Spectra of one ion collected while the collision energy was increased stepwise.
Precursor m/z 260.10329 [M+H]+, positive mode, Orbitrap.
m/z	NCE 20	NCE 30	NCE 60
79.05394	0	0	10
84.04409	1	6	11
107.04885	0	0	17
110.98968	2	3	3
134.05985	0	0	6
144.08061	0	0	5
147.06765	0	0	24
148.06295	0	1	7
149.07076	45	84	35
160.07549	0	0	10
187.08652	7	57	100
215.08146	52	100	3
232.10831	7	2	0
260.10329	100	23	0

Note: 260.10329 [C13H14N3O3+] is the top peak at low CE, replaced by 187.08652 [C11H11N2O+] once the energy is high.
- Main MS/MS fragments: 215.08146 C12H11N2O2+, 187.08652 C11H11N2O+, 160.07549 C10H10NO+, 149.07076 C8H9N2O+, 84.04409 C4H6NO+
- Molecular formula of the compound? C13H13N3O3
- What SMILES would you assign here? Cc1ccc2oc(NC3CCC(=O)NC3=O)nc2c1
